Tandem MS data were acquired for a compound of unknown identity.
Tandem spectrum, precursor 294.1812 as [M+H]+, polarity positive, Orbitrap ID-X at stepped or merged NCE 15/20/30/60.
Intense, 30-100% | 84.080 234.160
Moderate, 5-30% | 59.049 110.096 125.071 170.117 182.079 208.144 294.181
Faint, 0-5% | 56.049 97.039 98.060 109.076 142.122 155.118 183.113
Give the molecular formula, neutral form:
C15H23N3O3
Molecular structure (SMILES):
C1CCC(c2nnc(C3CCC3)o2)N(C(=O)C(C)OC)C1
